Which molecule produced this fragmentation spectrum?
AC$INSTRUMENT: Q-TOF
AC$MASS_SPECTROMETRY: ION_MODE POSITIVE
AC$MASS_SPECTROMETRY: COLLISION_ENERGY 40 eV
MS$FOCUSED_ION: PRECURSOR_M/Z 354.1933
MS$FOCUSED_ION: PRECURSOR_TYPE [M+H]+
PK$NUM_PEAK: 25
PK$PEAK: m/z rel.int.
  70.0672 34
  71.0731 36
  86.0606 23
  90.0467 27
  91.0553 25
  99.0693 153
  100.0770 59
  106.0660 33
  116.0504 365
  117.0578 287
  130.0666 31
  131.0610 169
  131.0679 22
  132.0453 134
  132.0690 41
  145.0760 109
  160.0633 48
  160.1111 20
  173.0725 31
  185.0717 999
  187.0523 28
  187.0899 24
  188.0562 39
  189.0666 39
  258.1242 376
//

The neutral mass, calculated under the [M+H]+ assumption, is 354.1933 - 1.0073 = 353.1860 Da.
Tolerance 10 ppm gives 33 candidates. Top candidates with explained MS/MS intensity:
C19H23N5O2 +2.4 ppm, 97%
C14H24ClN9 +4.8 ppm, 90%
C17H22F3N5 +9.3 ppm, 83%
m/z 100.0770 cannot arise from C14H24ClN9, but from C19H23N5O2 it is readily C5H10NO+.
Looks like C19H23N5O2 is the answer: fragments fit, +2.4 ppm, RDBE 11.
My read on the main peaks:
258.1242 C14H16N3O2+, loss of C5H8N2
189.0666 C10H9N2O2+, loss of C9H15N3
185.0717 C11H9N2O+, loss of C8H15N3O
145.0760 C9H9N2+, loss of C10H15N3O2
132.0690 C8H8N2+, loss of C11H16N3O2
131.0610 C8H7N2+, loss of C11H17N3O2
100.0770 C5H10NO+, loss of C14H14N4O
Explained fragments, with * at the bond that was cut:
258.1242 *Cc1ccc(-c2noc(C3CNCC(C)O3)n2)cc1
100.0770 *C1CNCC(C)O1
Pretty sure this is Cc1cc(C)n(Cc2ccc(-c3noc(C4CNCC(C)O4)n3)cc2)n1 - formula checks out as C19H23N5O2.
